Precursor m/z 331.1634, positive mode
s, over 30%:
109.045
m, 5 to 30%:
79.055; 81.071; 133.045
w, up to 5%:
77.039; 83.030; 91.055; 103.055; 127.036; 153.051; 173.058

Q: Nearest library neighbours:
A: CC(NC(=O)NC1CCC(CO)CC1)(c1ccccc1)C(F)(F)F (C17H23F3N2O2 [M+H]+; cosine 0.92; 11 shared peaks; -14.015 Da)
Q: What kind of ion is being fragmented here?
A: [M+H]+
Q: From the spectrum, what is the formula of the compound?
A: C16H21F3N2O2
Q: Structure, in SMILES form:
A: O=C(NC1CCC(O)CC1)NC(Cc1ccccc1)C(F)(F)F
Q: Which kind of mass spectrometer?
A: Bruker timsTOF Pro 2
Q: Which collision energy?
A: 60 eV
Q: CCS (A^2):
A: 172.5
